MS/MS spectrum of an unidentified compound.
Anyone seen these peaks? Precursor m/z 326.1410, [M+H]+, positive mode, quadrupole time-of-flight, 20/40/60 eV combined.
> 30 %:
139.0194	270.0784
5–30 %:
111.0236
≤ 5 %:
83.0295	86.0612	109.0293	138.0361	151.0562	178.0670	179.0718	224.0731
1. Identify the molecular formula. C16H20FNO5
2. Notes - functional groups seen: ester, amide, phenol, benzene ring, aryl fluoride
3. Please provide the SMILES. CC(C)(C)OC(=O)C1(NC(=O)c2ccc(O)c(F)c2)CCOC1
